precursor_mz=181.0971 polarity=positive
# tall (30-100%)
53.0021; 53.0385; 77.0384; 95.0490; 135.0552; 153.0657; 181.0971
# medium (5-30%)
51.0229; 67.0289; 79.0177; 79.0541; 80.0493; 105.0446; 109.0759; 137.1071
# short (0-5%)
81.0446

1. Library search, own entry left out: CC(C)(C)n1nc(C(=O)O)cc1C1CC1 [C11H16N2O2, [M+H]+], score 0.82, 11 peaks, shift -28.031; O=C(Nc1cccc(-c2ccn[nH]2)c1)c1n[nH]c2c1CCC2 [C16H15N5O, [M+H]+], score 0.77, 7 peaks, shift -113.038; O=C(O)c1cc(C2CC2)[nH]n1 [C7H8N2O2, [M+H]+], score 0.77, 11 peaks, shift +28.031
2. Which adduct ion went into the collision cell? [M+H]+
3. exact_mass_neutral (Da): 180.0899
4. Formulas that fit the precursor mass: C9H12N2O2 (-0.3 ppm), C4H13ClN6 (+4.5 ppm)
5. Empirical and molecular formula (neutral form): C9H12N2O2
6. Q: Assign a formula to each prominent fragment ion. 153.0657 C7H9N2O2+; 137.1071 C8H13N2+; 135.0552 C7H7N2O+; 109.0759 C6H9N2+; 105.0446 C6H5N2+
7. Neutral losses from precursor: C2H4 (ethylene) to 153.0657; CO2 (carbon dioxide) to 137.1071
8. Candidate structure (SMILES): c1(C(=O)O)cc(C2CC2)nn1CC
9. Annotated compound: 3-cyclopropyl-1-ethyl-1H-pyrazole-5-carboxylic acid
10. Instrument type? Orbitrap ID-X, MSn scans merged into one pseudo-MS2
11. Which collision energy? stepped or merged NCE 20/30/40/60
